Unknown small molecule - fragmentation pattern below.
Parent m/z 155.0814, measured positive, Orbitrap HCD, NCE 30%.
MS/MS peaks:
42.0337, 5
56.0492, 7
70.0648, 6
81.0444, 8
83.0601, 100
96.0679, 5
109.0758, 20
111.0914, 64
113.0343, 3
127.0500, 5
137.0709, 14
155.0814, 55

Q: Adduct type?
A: [M+H]+
Q: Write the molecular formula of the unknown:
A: C7H10N2O2
Q: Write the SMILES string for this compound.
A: O=C(O)c1cnn(C)c1CC
